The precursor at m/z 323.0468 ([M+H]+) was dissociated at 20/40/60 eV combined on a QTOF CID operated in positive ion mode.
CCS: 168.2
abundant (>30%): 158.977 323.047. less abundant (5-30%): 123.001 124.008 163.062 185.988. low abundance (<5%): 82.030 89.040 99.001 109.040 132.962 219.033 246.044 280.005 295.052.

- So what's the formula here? C14H12Cl2N4O
- Tentative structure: Cc1noc2ncnc(N(C)Cc3cccc(Cl)c3Cl)c12
